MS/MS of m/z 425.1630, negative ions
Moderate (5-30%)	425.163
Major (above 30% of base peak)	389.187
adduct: [M+Cl]-
neutral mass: 390.1943
formula: C24H26N2O3
smiles: c1(OCc2ccc(C)cc2)cn(CC(=O)NCCc2ccccc2)c(C)cc1=O
instrument: Orbitrap ID-X
collision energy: 20% (normalized)
